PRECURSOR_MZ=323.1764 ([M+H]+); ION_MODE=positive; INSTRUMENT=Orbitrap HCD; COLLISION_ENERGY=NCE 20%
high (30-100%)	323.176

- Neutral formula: C17H23FN2O3
- Functional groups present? amide, tertiary amine, benzene ring, pyrrolidine, aryl fluoride
- What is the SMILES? O=C(COc1ccc(F)cc1)NC1CCN(C2CCOCC2)C1
